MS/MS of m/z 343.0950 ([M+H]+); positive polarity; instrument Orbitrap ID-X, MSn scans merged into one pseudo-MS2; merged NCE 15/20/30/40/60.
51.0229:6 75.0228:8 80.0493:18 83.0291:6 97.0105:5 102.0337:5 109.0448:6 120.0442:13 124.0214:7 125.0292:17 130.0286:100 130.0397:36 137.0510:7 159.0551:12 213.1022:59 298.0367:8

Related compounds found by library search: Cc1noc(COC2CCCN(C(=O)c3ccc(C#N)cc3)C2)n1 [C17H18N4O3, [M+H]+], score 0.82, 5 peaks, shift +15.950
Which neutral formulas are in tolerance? C17H15ClN4O2 (-1.8 ppm), C20H16F2OS (-3.7 ppm), C13H16FN4O4P (-4.7 ppm); 51 CHNOPSFCl formulas within 5 ppm
Formula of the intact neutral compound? C17H15ClN4O2
Ring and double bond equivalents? 12
Functional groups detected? amide; nitrile; benzene ring; piperidine; pyrimidine; aryl chloride
Proposed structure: N#Cc1cccc(C(=O)N2CCC(Oc3ncc(Cl)cn3)CC2)c1
